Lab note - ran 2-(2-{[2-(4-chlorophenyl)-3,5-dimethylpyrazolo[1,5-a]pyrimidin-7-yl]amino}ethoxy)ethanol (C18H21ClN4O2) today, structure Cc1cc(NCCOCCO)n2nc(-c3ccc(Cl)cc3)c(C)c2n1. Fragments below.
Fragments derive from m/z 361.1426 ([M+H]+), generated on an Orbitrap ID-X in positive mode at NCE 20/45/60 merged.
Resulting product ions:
mz,intensity,formula
361.143,999,C18H22ClN4O2+
162.102,338,
299.106,333,C16H16ClN4+
45.033,329,C2H5O+
136.087,272,
273.090,169,C14H14ClN4+
135.091,80,
119.060,69,
